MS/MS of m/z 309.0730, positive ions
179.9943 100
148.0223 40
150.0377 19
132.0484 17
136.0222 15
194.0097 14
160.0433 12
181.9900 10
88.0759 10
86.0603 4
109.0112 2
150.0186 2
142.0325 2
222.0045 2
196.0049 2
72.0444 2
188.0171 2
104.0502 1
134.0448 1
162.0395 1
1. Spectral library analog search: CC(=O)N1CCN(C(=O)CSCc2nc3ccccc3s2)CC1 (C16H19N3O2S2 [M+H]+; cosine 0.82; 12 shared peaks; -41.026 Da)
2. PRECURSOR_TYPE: [M+H]+
3. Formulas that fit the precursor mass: C14H16N2O2S2 (+1.3 ppm), C9H8F4N6O2 (+4.0 ppm), C12H13N4O4P (-5.6 ppm); 76 CHNOPSFCl formulas within 10 ppm
4. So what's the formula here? C14H16N2O2S2
5. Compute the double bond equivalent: 8
6. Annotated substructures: amide; thioether; benzene ring; morpholine; thiazole
7. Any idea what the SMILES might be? O=C(CSCc1nc2ccccc2s1)N1CCOCC1
8. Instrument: Bruker timsTOF Pro 2
9. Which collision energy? 40 eV
10. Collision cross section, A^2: 167.5
